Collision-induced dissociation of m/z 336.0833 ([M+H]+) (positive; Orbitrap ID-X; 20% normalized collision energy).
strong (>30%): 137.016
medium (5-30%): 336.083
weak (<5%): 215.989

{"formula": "C15H17N3O2S2", "fragments": "137.016 C6H5N2S+", "name": "N-({imidazo[2,1-b][1,3]thiazol-6-yl}methyl)-2,4,6-trimethylbenzene-1-sulfonamide", "smiles": "Cc1cc(C)c(S(=O)(=O)NCc2cn3ccsc3n2)c(C)c1"}
